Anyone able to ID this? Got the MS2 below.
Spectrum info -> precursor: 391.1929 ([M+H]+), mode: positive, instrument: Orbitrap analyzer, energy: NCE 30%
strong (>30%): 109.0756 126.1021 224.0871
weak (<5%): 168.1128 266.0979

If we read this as [M+H]+, the neutral should be 391.1929 - 1.0073 = 390.1856 Da.
Of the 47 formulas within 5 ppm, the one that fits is C23H23FN4O (+0.1 ppm, RDBE 14).
Breaking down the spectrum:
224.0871 C15H11FN+, loss of C8H13N3O
126.1021 C6H12N3+, loss of C17H12FNO
109.0756 C6H9N2+, loss of C17H15FN2O
Each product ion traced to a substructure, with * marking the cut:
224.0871 *Cc1c(-c2ccccc2)[nH]c2ccc(F)cc12
126.1021 *NCCc1cnn(C)c1
109.0756 *CCc1cnn(C)c1
Pretty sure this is Cn1cc(CCNC(=O)CCc2c(-c3ccccc3)[nH]c3ccc(F)cc23)cn1 - formula checks out as C23H23FN4O.
